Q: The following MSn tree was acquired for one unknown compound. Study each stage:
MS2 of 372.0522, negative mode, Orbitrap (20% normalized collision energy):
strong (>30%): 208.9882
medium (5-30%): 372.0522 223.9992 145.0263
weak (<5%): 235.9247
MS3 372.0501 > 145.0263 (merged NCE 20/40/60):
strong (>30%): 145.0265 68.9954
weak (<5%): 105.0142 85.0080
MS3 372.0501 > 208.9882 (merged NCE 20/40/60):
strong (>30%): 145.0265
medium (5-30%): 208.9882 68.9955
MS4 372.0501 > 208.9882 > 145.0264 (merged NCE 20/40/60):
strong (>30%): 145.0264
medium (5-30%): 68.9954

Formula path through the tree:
C16H13F3NO4S- -(C9H9NO4S)-> C7H4F3-
adduct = [M-H]-
formula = C16H14F3NO4S
smiles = O=C(O)C(Cc1ccccc1)NS(=O)(=O)c1ccccc1C(F)(F)F
